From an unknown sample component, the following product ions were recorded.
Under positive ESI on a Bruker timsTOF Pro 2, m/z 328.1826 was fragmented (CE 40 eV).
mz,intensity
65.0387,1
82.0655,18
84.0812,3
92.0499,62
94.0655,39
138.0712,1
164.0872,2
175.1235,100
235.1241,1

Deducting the [M+H]+ adduct from the precursor gives 328.1826 - 1.0073 = 327.1753 Da.
There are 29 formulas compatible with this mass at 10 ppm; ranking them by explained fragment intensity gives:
C19H22FN3O +1.9 ppm, 100%
C11H21N9O3 -4.3 ppm, 100%
C12H19F2N9 +6.6 ppm, 100%
Fragments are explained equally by C19H22FN3O and C11H21N9O3; identified formula C19H22FN3O (+1.9 ppm, RDBE 10).
Consistent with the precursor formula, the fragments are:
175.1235 C11H15N2+, loss of C8H8FNO
94.0655 C6H8N+, loss of C13H15FN2O
92.0499 C6H6N+, loss of C13H17FN2O
82.0655 C5H8N+, loss of C14H15FN2O
Product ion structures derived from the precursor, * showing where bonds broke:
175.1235 *C1CCCCN1Cc1cccnc1
94.0655 *Cc1cccnc1
92.0499 *Cc1cccnc1
82.0655 *C1CCCCN1*
The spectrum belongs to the C19H22FN3O compound Cc1ccc(NC(=O)C2CCCCN2Cc2cccnc2)c(F)c1.
Closely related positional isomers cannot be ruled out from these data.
